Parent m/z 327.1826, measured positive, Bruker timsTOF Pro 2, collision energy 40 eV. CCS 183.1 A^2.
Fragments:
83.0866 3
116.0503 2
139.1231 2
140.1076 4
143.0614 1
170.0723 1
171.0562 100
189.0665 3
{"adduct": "[M+H]+", "neutral_mass": "326.1743", "candidate_formulas": "C18H22N4O2 (+3.2 ppm), C15H32ClO3P (-7.5 ppm), C11H19FN10O (+7.9 ppm); 32 CHNOPSFCl formulas within 10 ppm", "formula": "C18H22N4O2", "precursor_ion": "C18H23N4O2+", "fragments": "171.0562 C10H7N2O+, 140.1076 C8H14NO+", "smiles": "CNC(=O)C1CCC(NC(=O)c2cn(-c3ccccc3)cn2)CC1", "name": "N-[4-(methylcarbamoyl)cyclohexyl]-1-phenyl-1H-imidazole-4-carboxamide"}
